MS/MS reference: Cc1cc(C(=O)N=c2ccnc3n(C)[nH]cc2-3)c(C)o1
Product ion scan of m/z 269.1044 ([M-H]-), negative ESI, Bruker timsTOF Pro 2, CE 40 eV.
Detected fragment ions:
      mass  abundance      label
--------------------------------
   120.057       0.02
   131.037       0.06    C6H3N4-
   132.044       0.26
   146.072       0.02
   147.068       1.00    C7H7N4-
CCS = 175.9
